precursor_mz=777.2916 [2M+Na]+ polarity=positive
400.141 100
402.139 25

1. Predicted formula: C19H24ClN3O3
2. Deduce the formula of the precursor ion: C38H48Cl2N6NaO6+
3. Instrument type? Bruker timsTOF Pro 2
4. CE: 60 eV
5. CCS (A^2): 254.0
